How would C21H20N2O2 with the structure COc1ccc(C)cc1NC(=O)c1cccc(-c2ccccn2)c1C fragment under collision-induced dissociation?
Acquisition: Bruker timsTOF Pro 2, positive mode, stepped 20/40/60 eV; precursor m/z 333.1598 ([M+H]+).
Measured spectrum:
141.071 2
166.066 3
167.074 47
168.081 25
196.077 100
333.161 20
